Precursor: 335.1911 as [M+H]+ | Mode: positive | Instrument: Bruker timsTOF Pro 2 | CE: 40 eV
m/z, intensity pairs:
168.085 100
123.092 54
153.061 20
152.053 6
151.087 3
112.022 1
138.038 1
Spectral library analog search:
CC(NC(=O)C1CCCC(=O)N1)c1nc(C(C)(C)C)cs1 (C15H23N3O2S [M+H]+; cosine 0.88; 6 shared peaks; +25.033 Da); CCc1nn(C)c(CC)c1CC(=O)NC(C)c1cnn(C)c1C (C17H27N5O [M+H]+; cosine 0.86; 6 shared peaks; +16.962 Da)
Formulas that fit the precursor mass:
C14H24F6N2 (-1.6 ppm), C17H26N4OS (+3.3 ppm), C21H28ClF (-7.6 ppm); 29 CHNOPSFCl formulas within 10 ppm
Molecular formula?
C17H26N4OS
Determine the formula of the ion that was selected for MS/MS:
C17H27N4OS+
Functional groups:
amide, pyrazole, thiazole
Q: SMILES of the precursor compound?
Cc1nn(C)c(C)c1CC(=O)NC(C)c1nc(C(C)(C)C)cs1
Identify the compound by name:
N-[1-(4-tert-butyl-1,3-thiazol-2-yl)ethyl]-2-(1,3,5-trimethyl-1H-pyrazol-4-yl)acetamide
